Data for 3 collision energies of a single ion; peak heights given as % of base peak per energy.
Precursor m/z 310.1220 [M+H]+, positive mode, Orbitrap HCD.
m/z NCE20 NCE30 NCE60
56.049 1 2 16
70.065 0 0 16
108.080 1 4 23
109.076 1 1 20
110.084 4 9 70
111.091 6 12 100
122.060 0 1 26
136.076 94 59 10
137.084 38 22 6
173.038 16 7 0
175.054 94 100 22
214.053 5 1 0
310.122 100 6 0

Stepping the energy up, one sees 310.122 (C14H20N3O3S+) lose its lead to 111.091 (C6H11N2+).
Best-fit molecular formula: C14H19N3O3S
Structure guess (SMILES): CCc1ccc(O)c(NS(=O)(=O)c2c(C)nn(C)c2C)c1
